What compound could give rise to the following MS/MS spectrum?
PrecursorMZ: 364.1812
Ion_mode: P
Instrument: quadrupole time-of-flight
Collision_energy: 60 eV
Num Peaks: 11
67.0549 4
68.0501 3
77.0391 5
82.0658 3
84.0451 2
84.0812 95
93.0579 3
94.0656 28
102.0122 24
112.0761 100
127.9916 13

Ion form [M+H]+; neutral M computed as 364.1812 - 1.0073 = 363.1739.
Formula: C17H25N5O2S, +2.8 ppm, RDBE 8 (one of 54 candidates at 10 ppm).
Which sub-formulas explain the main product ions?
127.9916 C3H2N3OS+, loss of C14H24N2O
112.0761 C6H10NO+, loss of C11H16N4OS
102.0122 C2H4N3S+, loss of C15H22N2O2
94.0656 C6H8N+, loss of C11H18N4O2S
84.0812 C5H10N+, loss of C12H16N4O2S; tetrahydropyridinium (piperidine type)
Rough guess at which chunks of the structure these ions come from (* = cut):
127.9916 *C(=O)Nc1nncs1
102.0122 *Nc1nncs1
84.0812 *C1CCN(*)CC1
The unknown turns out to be N1-({bicyclo[2.2.1]heptan-2-yl}methyl)-N4-(1,3,4-thiadiazol-2-yl)piperidine-1,4-dicarboxamide; its formula is C17H25N5O2S and its SMILES is O=C(Nc1nncs1)C1CCN(C(=O)NCC2CC3CCC2C3)CC1.
